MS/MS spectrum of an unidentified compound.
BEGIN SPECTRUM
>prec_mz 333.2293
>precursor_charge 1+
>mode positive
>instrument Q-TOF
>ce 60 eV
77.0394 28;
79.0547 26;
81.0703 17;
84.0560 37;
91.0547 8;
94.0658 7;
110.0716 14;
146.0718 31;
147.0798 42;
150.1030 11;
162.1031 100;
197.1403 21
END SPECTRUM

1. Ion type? [M+H]+
2. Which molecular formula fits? C18H28N4O2
3. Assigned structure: Cn1cnnc1C1CC(O)C(CNC(=O)C2(C3CCC3)CCC2)C1
